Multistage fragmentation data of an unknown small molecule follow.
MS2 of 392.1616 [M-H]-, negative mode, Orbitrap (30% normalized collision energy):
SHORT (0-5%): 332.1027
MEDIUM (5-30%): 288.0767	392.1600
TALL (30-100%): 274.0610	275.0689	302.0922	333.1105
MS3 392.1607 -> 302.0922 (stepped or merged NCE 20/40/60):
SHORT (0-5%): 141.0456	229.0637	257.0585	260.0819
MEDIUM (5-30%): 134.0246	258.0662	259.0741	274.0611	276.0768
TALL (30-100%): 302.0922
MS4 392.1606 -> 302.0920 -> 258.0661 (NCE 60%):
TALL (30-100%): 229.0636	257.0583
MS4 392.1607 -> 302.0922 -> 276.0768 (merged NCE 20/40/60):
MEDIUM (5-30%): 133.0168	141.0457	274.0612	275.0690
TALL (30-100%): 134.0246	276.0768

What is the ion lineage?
C22H22N3O4- -(C4H10O2)-> C18H12N3O2- -(C2H4O)-> C16H8N3O-
C22H22N3O4- -(C4H10O2)-> C18H12N3O2- -(C2H2)-> C16H10N3O2-
What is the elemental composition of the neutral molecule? C22H23N3O4
Class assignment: Diazanaphthalenes / Benzodiazines
Write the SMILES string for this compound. C#Cc1cccc(Nc2ncnc3cc(OCCOC)c(OCCOC)cc23)c1
What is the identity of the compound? Erlotinib
